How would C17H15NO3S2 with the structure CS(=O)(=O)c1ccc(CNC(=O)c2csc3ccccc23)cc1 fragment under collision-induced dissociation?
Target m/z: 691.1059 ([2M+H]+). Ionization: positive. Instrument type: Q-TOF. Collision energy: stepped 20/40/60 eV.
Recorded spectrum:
(107.048 0.11); (162.035 0.03); (346.058 1.00)
